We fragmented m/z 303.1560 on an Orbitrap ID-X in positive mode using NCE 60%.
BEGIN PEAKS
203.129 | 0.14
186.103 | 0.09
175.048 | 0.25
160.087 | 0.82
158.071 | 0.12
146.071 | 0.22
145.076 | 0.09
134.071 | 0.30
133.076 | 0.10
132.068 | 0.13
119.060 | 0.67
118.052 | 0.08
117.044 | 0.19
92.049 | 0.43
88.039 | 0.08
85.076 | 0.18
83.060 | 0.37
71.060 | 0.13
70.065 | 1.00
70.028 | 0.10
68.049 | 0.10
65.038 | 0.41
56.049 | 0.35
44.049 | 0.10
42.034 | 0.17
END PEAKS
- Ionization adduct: [M+H]+
- So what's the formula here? C14H18N6O2
- Annotated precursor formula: C14H19N6O2+
- Which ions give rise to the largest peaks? 83.060 C4H7N2+; 70.065 C4H8N+; 56.049 C3H6N+
- Connectivity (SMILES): CCOC(=O)N1CCN(c2nnnn2-c2ccccc2)CC1
